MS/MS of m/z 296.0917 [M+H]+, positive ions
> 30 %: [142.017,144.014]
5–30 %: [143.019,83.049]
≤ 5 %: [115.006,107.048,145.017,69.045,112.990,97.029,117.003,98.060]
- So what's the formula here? C12H14ClN5O2
- Precursor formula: C12H15ClN5O2+
- Can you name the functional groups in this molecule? pyrimidine, aryl chloride
- Output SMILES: Cc1noc(C2OCCC2CNc2ncc(Cl)cn2)n1
- Instrument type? Bruker timsTOF Pro 2
- Collision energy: 40 eV
- Collision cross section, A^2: 161.5
